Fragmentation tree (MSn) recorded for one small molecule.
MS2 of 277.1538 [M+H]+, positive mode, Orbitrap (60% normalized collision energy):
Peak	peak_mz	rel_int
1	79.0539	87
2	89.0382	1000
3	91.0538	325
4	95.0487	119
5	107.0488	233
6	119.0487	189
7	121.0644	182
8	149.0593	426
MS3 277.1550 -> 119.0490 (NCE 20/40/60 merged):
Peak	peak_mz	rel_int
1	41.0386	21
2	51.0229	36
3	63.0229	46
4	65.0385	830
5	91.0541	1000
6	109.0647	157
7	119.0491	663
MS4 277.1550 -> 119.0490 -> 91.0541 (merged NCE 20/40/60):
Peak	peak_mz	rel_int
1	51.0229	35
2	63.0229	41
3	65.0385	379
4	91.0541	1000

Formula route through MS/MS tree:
C15H21N2O3+ -(C7H14N2O2)-> C8H7O+ -(CO)-> C7H7+
formula: C15H20N2O3
smiles: C1CCC(NC(=O)c2cccc(COC)c2)C(=O)N1C
